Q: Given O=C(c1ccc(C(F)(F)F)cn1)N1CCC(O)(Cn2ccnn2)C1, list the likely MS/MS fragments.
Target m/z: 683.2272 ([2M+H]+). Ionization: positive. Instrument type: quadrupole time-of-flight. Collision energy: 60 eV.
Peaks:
abundant (above 30% of base peak) at m/z 146.0236	174.0160 [C7H3F3NO+]	243.0728	82.0659 [C5H8N+].
less abundant (5-30%) at m/z 98.0616 [C5H8NO+]	146.0386.
